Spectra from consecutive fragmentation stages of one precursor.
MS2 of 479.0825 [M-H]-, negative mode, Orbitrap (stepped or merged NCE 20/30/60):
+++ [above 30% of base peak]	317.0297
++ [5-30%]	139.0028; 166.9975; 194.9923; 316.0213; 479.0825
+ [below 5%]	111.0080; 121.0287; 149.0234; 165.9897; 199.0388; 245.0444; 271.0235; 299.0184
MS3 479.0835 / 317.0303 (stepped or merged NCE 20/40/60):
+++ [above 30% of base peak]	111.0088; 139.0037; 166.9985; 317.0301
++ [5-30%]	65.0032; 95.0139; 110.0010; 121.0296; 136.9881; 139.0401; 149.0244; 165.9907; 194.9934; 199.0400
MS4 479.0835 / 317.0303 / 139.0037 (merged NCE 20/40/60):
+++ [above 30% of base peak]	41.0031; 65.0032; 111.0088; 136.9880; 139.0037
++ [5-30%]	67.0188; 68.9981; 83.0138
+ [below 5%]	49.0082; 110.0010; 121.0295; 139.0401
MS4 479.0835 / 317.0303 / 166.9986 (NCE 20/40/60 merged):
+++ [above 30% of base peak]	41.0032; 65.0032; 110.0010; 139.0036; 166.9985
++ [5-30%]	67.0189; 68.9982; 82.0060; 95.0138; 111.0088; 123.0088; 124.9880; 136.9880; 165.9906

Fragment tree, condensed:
C21H19O13-, minus C6H10O5 gives C15H9O8-
Which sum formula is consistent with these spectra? C21H20O13. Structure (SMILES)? O=c1c(O)c(-c2ccc(O)c(O)c2)oc2c(OC3OC(CO)C(O)C(O)C3O)c(O)cc(O)c12. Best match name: Gossypin. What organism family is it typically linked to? Crassulaceae.
